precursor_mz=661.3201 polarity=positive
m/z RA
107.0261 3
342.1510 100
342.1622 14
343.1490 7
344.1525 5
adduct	[2M+Na]+
formula	C15H21N5O3
smiles	Cc1nc(N2CCOCC2)ccc1NC(=O)NC1(C(N)=O)CC1
instrument	Bruker timsTOF Pro 2
collision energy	60 eV
ccs	267.0
